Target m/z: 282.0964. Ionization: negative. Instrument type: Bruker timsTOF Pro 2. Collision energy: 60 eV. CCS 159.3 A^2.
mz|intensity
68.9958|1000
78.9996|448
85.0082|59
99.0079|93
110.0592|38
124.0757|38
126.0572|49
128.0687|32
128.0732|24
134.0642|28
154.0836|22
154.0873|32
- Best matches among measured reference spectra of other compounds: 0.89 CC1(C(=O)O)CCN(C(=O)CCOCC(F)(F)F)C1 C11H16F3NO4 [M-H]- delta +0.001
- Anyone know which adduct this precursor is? [M-H]-
- Determine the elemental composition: C11H16F3NO4
- Major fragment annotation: 154.0873 C8H12NO2-, 128.0687 C4H9F3N-, 78.9996 C2HF2O-, 68.9958 CF3-
- Groups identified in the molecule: carboxylic acid; amide; piperidine; trifluoromethyl
- Inferred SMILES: CC(OCC(F)(F)F)C(=O)N1CCCCC1C(=O)O
- Compound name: 1-[2-(2,2,2-trifluoroethoxy)propanoyl]piperidine-2-carboxylic acid
